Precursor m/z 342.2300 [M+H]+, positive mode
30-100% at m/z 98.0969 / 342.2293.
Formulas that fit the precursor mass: C16H28FN5O2 (+0.1 ppm), C19H27N5O (+3.4 ppm), C11H31N7O3S (+5.3 ppm), C14H27F4N5 (+7.2 ppm), C13H32ClN5O3 (+9.8 ppm); 17 CHNOPSFCl formulas within 10 ppm
Chemical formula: C19H27N5O
Structural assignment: CC(C)CN(C(=O)c1cn(-c2ccccc2)nn1)C1CCN(C)CC1
Which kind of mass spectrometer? Bruker timsTOF Pro 2
Collision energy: 20 eV
CCS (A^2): 189.9
